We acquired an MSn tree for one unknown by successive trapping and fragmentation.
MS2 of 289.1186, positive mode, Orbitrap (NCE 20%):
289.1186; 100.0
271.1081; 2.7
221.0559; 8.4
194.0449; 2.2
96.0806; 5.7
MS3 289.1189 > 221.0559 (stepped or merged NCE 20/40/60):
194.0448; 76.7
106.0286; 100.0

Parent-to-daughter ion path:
C15H17N2O4+ -(C5H8)-> C10H9N2O4+
- By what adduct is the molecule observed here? [M+H]+
- Proposed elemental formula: C15H16N2O4
- Name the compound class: Benzodiazepines / 1,4-benzodiazepines
- Which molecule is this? Oxotomaymycin
- Identify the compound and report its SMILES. CC=C1CC2C(=O)Nc3cc(O)c(OC)cc3C(=O)N2C1
- Which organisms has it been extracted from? Streptomyces achromogenes
